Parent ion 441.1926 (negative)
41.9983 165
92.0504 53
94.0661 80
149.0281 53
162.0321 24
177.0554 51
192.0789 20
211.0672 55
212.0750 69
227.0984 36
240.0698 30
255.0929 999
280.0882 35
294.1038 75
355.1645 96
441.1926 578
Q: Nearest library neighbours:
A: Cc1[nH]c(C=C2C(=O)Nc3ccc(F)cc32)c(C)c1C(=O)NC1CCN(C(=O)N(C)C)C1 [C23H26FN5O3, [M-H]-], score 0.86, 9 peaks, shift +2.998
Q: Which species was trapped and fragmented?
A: [M-H]-
Q: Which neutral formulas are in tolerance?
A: C20H40Cl2N2S2 (-2.5 ppm), C19H37ClFN2O2PS (+2.9 ppm), C19H31N4O6P (+4.0 ppm), C23H27FN4O4 (-4.0 ppm), C26H31FO3S (+4.7 ppm); 76 CHNOPSFCl formulas within 5 ppm
Q: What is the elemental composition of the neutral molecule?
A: C23H27FN4O4
Q: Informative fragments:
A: 41.9983 = cyanate
Q: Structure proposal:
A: C1CN(CC(O)CNC(=O)c2c(C)[nH]c(C=C3C(=O)Nc4ccc(F)cc43)c2C)CCO1
Q: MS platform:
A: Orbitrap ID-X, MSn scans merged into one pseudo-MS2
Q: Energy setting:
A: stepped or merged NCE 20/40/45/60
